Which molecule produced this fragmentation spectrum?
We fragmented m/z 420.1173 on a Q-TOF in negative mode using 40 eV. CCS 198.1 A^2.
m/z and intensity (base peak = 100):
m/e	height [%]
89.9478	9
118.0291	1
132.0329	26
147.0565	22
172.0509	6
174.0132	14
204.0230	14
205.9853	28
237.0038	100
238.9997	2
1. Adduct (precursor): [M-H]-
2. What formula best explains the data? C18H23N5O3S2
3. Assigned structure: CC(Sc1nnc(Nc2ccccc2OC)s1)C(=O)N1CCN(C(C)=O)CC1
